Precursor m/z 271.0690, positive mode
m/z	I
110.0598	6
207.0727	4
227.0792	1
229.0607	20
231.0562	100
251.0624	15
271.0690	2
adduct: [M+H]+
candidate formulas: C12H9F3N2O2 (+0.4 ppm), C13H13F2O2P (-1.5 ppm), C17H12ClF (+2.1 ppm), C14H13ClF2O (-2.1 ppm), C10H20ClO2PS (+2.6 ppm); 19 CHNOPSFCl formulas within 5 ppm
formula: C12H9F3N2O2
smiles: c1c(C(F)(F)F)c(C(=O)O)cn1Cc1ccccn1
instrument: Orbitrap ID-X
collision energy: 20% (normalized)
